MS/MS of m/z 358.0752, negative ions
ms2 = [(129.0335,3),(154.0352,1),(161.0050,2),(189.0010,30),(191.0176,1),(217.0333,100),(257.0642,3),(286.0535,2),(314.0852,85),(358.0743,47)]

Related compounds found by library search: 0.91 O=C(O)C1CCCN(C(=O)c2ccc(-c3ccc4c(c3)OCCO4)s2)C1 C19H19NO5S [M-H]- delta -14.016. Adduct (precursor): [M-H]-. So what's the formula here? C18H17NO5S. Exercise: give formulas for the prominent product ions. 314.0852 C17H16NO3S-, 257.0642 C15H13O2S-, 217.0333 C12H9O2S-, 189.0010 C10H5O2S-. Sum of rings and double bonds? 11. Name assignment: 1-[5-(2,3-dihydro-1,4-benzodioxin-6-yl)thiophene-2-carbonyl]pyrrolidine-2-carboxylic acid. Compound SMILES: O=C(O)C1CCCN1C(=O)c1ccc(-c2ccc3c(c2)OCCO3)s1. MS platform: Bruker timsTOF Pro 2. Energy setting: stepped 20/40/60 eV. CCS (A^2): 205.7.
